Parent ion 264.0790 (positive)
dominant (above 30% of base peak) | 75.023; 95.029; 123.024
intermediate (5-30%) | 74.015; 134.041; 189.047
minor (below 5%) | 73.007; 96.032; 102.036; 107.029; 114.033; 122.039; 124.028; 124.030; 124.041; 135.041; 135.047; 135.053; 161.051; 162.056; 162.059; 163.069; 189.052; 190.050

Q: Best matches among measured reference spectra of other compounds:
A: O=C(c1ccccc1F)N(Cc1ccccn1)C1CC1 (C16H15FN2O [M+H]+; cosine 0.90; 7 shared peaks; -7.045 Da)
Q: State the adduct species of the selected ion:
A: [M+H]+
Q: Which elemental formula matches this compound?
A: C12H10FN3O3
Q: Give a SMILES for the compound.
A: O=C(O)Cn1cc(NC(=O)c2ccccc2F)cn1
Q: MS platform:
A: Bruker timsTOF Pro 2
Q: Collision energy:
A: 60 eV
Q: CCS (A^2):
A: 159.6
